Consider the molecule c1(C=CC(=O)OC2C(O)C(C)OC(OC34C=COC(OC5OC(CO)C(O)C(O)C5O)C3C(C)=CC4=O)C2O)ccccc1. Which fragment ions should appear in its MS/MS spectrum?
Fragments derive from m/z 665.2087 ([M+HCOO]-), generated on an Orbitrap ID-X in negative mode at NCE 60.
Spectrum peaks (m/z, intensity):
# > 30 %
59.013 [C2H3O2-],71.014 [C3H3O2-],135.045 [C8H7O2-],163.040 [C9H7O3-]
# 5–30 %
85.029 [C4H5O2-],89.024 [C3H5O3-],101.024 [C4H5O3-],107.050 [C7H7O-],113.024 [C5H5O3-],119.050 [C8H7O-],133.066 [C9H9O-],147.045 [C9H7O2-],149.061 [C9H9O2-],158.038 [C10H6O2-],159.045 [C10H7O2-],161.061 [C10H9O2-]
